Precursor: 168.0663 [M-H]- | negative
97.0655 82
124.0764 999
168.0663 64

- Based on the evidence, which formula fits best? C8H11NO3
- What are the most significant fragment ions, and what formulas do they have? 124.0764 C7H10NO-
- Proposed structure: CC(C)(C)c1ocnc1C(=O)O
- MS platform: Orbitrap ID-X
- Which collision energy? NCE 20%
